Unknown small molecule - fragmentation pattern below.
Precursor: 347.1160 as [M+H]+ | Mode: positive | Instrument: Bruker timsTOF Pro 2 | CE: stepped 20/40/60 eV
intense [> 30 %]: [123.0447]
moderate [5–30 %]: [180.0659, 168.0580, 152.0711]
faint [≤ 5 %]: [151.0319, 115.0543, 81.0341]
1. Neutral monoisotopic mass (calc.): 346.1084
2. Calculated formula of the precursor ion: C18H20ClN2O3+
3. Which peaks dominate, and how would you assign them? 180.0659 C9H10NO3+; 168.0580 C9H11ClN+; 152.0711 C8H10NO2+; 123.0447 C7H7O2+; 81.0341 C5H5O+
4. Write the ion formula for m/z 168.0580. C9H11ClN+
5. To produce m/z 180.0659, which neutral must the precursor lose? C9H10ClN
6. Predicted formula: C18H19ClN2O3
7. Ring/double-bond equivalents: 10
8. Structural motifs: amide, benzene ring, furan, aryl chloride
9. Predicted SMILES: Cc1cc(C(=O)NCC(=O)NC2(c3ccc(Cl)cc3)CC2)c(C)o1
10. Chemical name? N-[1-(4-chlorophenyl)cyclopropyl]-2-[(2,5-dimethylfuran-3-yl)formamido]acetamide
